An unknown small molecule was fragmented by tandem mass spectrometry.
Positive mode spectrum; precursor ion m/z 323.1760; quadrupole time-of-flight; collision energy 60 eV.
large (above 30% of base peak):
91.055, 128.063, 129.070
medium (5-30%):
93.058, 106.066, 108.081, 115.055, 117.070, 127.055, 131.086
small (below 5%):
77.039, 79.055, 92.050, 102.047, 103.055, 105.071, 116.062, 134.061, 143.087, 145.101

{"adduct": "[M+H]+", "formula": "C20H22N2O2", "smiles": "c1cccc2c1CC(CC(=O)Nc1cccc(C(N)=O)c1C)CC2"}
